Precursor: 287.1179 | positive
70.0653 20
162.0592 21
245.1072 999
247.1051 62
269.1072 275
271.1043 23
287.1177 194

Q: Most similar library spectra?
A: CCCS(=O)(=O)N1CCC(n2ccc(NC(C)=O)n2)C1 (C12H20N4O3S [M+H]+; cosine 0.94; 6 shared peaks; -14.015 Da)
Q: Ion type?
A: [M+H]+
Q: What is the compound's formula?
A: C11H18N4O3S
Q: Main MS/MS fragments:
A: 269.1072 C11H17N4O2S+, 245.1072 C9H17N4O2S+
Q: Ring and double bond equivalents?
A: 5
Q: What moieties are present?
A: amide; sulfonamide; pyrrolidine; pyrazole
Q: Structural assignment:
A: CCS(=O)(=O)N1CCC(n2ccc(NC(C)=O)n2)C1
Q: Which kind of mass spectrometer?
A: Bruker timsTOF Pro 2
Q: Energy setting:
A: 20 eV
Q: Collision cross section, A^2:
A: 158.8
